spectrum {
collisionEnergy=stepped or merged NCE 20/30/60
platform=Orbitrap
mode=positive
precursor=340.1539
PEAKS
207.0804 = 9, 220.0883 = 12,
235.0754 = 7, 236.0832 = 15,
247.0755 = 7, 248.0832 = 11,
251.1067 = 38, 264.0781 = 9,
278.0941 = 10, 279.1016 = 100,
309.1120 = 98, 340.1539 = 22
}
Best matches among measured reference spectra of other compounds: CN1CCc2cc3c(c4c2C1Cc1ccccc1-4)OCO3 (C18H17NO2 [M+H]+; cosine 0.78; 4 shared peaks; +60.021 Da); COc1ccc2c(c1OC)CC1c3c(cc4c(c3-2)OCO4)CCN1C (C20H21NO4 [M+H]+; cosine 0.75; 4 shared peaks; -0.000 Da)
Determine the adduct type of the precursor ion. [M+H]+
How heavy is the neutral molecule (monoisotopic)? 339.1471
Elemental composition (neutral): C20H21NO4
Into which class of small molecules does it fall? Aporphines
Library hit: L-dicentrine
SMILES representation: COc1cc2c(cc1OC)-c1c3c(cc4c1C(C2)N(C)CC4)OCO3
Biological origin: Stephania pierrei, Stephania abyssinica and others
